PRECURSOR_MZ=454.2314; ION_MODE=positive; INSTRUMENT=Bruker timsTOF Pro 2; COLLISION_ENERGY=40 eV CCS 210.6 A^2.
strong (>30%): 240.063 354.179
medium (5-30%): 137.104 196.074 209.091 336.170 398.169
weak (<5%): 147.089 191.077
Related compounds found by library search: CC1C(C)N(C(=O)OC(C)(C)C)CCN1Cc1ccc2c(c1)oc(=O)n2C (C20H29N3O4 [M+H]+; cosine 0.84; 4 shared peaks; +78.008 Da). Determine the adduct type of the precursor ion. [M+Na]+. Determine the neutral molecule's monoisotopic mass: 431.2420. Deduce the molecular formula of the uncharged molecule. C23H33N3O5. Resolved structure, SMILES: CC(C)(C)OC(=O)N1CCCCC1CNC(=O)C(=O)N1CCc2ccccc2C1CO.
